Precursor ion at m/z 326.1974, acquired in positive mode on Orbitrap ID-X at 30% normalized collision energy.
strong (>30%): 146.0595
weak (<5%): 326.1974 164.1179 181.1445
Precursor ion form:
[M+H]+
Possible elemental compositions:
C14H28FNO6 (+0.2 ppm), C18H23N5O (-0.4 ppm), C18H31NS2 (+1.0 ppm), C13H23F4N5 (+3.6 ppm), C17H27NO5 (+3.7 ppm); 10 CHNOPSFCl formulas within 5 ppm
Formula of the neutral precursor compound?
C18H23N5O
Main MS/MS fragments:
146.0595 C9H8NO+
Annotation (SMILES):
CN1CC(NC(=O)c2ccc3c(c2)CCN3)C(c2cncn2C)C1
Can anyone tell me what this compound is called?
N-[(3S,4R)-1-methyl-4-(1-methyl-1H-imidazol-5-yl)pyrrolidin-3-yl]-2,3-dihydro-1H-indole-5-carboxamide
